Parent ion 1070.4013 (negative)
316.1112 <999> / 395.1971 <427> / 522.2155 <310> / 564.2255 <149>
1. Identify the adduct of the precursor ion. [M+Cl]-
2. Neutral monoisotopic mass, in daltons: 1035.4331
3. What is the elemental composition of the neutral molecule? C55H66ClN7O9S
4. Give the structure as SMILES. N(CCOCCOCCOCC(=O)NC(C(=O)N1CC(O)CC1C(=O)NCc1ccc(-c2scnc2C)cc1)C(C)(C)C)C(=O)c1ccc(-c2ccc3c(c2)C(Nc2ccc(Cl)cc2)CC(C)N3C(C)=O)cc1
5. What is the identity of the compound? MZP-54
6. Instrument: Orbitrap ID-X
7. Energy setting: stepped or merged NCE 20/30/60
